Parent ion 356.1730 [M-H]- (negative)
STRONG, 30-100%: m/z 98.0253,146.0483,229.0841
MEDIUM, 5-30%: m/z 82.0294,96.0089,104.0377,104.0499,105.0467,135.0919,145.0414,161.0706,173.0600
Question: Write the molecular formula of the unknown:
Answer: C18H23N5O3
Question: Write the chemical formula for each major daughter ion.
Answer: 161.0706 C9H9N2O-; 145.0414 C8H5N2O-; 135.0919 C8H11N2-; 105.0467 C6H5N2-; 104.0499 C7H6N-; 104.0377 C6H4N2-; 98.0253 C4H4NO2-; 96.0089 C4H2NO2-
Question: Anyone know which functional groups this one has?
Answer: amide; lactam; pyrazole
Question: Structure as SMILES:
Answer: Cc1cc(CNC(=O)C2CC(=O)N(C3CC3)C2c2cnn(C)c2C)on1
Question: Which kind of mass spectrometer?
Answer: Bruker timsTOF Pro 2
Question: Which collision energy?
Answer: 60 eV
Question: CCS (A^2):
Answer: 190.3
